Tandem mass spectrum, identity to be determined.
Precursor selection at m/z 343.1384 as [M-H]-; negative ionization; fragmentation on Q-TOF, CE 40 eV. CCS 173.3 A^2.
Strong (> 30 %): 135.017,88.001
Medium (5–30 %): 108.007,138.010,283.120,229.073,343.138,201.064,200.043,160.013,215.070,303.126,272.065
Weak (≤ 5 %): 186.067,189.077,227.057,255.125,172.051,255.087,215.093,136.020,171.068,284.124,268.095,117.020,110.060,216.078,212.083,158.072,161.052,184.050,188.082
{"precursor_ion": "C15H18F3N4O2-", "fragments": "303.126 C15H16FN4O2-, 283.120 C15H15N4O2-, 200.043 C8H5F3N3-, 189.077 C9H9N4O-, 186.067 C10H8N3O-, 160.013 C5HF3N3-, 138.010 C5HFN3O-, 135.017 C4H2F3N2-", "formula": "C15H19F3N4O2", "rdbe": "7", "smiles": "O=C(NCC1CC1)C1CCCN(C(=O)c2[nH]ncc2C(F)(F)F)C1"}
